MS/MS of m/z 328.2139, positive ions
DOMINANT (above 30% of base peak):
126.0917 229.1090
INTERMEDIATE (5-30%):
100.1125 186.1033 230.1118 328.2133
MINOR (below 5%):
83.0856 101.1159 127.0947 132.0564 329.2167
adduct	[M+H]+
formula	C18H25N5O
smiles	CC1CCCN(C(=O)NC2CCN(c3ccc(C#N)cn3)CC2)C1
instrument	Bruker timsTOF Pro 2
collision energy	20 eV
ccs	185.8
